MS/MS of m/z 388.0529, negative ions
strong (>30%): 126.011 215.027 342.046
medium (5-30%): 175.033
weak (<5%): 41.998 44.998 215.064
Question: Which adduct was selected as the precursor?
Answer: [M+HCOO]-
Question: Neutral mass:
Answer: 343.0546
Question: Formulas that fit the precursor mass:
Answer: C17H14ClN3OS (+0.3 ppm), C7H18Cl2F2N5O2P (+1.1 ppm), C10H5F4N9O (-1.8 ppm), C13H15FN3O3PS (-2.6 ppm); 50 CHNOPSFCl formulas within 5 ppm
Question: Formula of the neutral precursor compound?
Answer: C17H14ClN3OS
Question: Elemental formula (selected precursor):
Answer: C18H15ClN3O3S-
Question: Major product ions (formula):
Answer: 342.046 C17H13ClN3OS-
Question: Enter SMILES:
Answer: O=C(NCc1ccnc(-c2cccs2)c1)Nc1ccccc1Cl
Question: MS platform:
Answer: Orbitrap ID-X
Question: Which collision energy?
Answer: 20% (normalized)
